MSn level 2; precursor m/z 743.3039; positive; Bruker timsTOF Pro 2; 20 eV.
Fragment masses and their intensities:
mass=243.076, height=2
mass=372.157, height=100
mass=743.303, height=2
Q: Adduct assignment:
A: [2M+H]+
Q: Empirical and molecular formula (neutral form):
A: C19H21N3O5
Q: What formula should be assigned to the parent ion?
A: C38H43N6O10+
Q: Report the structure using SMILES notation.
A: Cc1nc(C)c(C(=O)Nc2cccc(C(=O)N3CCCCC3C(=O)O)c2)o1
Q: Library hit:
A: 1-[3-(2,4-dimethyl-1,3-oxazole-5-amido)benzoyl]piperidine-2-carboxylic acid
